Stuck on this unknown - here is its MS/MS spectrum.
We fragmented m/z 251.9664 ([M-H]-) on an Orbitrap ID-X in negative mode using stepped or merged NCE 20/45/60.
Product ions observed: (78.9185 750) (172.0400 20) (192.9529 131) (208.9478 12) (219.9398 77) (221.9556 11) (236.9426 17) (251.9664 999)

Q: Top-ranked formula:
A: C10H8BrNO2
Q: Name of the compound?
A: Methyl 5-bromo-1H-indole-3-carboxylate
Q: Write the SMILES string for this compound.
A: COC(=O)c1c[nH]c2ccc(Br)cc12
